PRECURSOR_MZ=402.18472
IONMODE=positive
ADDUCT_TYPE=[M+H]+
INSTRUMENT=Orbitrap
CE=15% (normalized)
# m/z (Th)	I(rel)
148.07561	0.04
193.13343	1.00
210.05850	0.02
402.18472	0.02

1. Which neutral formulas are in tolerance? C21H27N3O3S (+0.3 ppm), C19H29F2N3S2 (+0.9 ppm), C11H25F2N9O3S (+1.3 ppm), C12H28ClN7O6 (-3.8 ppm); 50 CHNOPSFCl formulas within 5 ppm
2. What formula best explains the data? C21H27N3O3S
3. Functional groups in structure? amide, secondary amine, sulfonamide, benzene ring
4. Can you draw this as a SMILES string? CN(C)C(=O)c1cccc(CCNC2CCCc3ccc(S(N)(=O)=O)cc32)c1
